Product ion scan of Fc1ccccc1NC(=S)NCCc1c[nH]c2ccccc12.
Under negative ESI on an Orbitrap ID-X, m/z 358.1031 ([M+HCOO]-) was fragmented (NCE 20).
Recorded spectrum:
high [> 30 %]: m/z 135.036,312.097 [C17H15FN3S-],57.975 [CNS-]
mid [5–30 %]: m/z 278.109,292.090 [C17H14N3S-],149.017,159.092
low [≤ 5 %]: m/z 110.041 [C6H5FN-]
